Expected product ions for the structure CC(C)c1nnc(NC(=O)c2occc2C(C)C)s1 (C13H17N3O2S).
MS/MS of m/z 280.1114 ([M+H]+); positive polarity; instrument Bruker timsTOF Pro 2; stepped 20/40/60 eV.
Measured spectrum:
30-100% | 280.112 [C13H18N3O2S+]	137.061 [C8H9O2+]
5-30% | 119.050 [C8H7O+]	109.066 [C7H9O+]	109.029	91.055 [C7H7+]	81.070 [C6H9+]	79.054 [C6H7+]	77.039 [C6H5+]
0-5% | 170.039 [C6H8N3OS+]	107.050 [C7H7O+]	95.050 [C6H7O+]	81.034
CCS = 167.2
